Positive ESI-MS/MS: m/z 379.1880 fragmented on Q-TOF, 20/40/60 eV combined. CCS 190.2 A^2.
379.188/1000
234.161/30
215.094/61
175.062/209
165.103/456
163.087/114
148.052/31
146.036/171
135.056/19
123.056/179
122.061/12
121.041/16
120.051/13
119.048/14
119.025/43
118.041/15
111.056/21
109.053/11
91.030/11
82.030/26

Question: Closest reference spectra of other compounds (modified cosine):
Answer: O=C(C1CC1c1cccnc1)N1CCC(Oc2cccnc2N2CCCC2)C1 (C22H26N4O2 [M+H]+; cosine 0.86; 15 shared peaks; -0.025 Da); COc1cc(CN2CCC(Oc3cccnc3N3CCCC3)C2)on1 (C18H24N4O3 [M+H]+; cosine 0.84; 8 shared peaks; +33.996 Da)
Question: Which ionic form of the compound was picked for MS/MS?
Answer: [M+H]+
Question: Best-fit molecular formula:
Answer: C20H22N6O2
Question: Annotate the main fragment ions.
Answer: 215.094 C11H11N4O+, 175.062 C8H7N4O+, 165.103 C9H13N2O+, 163.087 C9H11N2O+, 148.052 C7H6N3O+, 146.036 C7H4N3O+, 123.056 C6H7N2O+, 119.025 C6H3N2O+
Question: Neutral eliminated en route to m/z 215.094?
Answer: C9H12N2O
Question: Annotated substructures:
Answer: amide, pyridine, pyrrolidine
Question: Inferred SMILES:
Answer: O=C(c1ccc2nncn2c1)N1CCC(Oc2cccnc2N2CCCC2)C1
